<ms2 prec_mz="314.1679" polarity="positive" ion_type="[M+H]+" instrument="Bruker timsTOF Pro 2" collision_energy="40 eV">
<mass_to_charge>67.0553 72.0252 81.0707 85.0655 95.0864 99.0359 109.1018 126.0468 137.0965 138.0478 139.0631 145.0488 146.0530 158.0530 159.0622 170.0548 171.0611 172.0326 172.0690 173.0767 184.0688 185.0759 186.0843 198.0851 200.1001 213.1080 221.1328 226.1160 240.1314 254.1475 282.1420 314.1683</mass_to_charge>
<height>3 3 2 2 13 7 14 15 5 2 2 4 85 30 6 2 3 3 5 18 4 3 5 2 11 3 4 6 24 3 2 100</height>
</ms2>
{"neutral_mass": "313.1602", "precursor_ion": "C15H22F2N3O2+", "formula": "C15H21F2N3O2", "rdbe": "6", "smiles": "COC(=O)CC1CCC(C)(C)CN1c1cc(C(F)F)ncn1"}
